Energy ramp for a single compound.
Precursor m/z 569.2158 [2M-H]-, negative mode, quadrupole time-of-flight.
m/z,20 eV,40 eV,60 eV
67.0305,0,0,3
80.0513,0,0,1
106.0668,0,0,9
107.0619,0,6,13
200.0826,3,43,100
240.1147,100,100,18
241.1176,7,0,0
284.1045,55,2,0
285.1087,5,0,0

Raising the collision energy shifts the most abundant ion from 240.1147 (C14H14N3O-) to 200.0826 (C11H10N3O-).
1. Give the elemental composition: C15H15N3O3
2. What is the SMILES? O=C(O)Cc1cccc(NC(=O)c2cnn(C3CC3)c2)c1
